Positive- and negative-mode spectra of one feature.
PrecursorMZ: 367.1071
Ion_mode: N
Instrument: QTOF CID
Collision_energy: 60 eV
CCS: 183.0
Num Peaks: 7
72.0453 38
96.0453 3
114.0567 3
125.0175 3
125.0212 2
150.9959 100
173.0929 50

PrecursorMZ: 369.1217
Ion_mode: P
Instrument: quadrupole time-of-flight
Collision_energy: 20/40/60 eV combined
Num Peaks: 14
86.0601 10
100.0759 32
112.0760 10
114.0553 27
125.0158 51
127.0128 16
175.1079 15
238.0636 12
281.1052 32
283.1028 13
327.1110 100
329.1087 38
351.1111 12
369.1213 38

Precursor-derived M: 368.1144 from 367.1071 as [M-H]-, 368.1144 from 369.1217 as [M+H]+.
Question: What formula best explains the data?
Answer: C17H21ClN2O5
Question: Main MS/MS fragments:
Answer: from the [M+H]+ precursor, 327.1110 C15H20ClN2O4+; 281.1052 C14H18ClN2O2+; 125.0158 C7H6Cl+; 114.0553 C5H8NO2+; 100.0759 C5H10NO+
Question: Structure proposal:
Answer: CC(=O)N(CC(=O)O)CC1CN(C(=O)Cc2cccc(Cl)c2)CCO1
